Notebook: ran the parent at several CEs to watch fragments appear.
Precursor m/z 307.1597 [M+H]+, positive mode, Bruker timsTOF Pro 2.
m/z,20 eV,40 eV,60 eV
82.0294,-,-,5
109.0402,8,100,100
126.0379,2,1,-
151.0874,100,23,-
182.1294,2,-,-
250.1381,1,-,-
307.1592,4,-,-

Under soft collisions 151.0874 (C8H11N2O+) leads; under hard collisions 109.0402 (C5H5N2O+) leads.
Question: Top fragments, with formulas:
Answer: 151.0874 C8H11N2O+, 109.0402 C5H5N2O+
Question: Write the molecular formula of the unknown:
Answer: C15H22N4OS
Question: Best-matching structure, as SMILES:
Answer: CCc1cnc(CN(C)C(=O)c2cn(C(C)C)nc2C)s1
